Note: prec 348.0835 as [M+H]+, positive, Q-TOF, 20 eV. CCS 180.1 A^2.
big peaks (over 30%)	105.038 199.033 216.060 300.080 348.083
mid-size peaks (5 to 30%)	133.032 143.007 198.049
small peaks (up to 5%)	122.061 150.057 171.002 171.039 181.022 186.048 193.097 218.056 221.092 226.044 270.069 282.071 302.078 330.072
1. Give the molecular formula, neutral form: C15H19ClFNO3S
2. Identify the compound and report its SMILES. CSCCC(O)C(=O)NC1CCOC1c1ccc(Cl)c(F)c1
